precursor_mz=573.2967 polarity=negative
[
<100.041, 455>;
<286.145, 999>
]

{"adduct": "[2M-H]-", "formula": "C17H21NO3", "groups": "carboxylic acid, amide, benzene ring", "smiles": "c1ccc2c(c1)C(C)(C)CCC2C(=O)NC1(C(=O)O)CC1", "instrument": "Bruker timsTOF Pro 2", "collision_energy": "stepped 20/40/60 eV", "ccs": "240.6"}
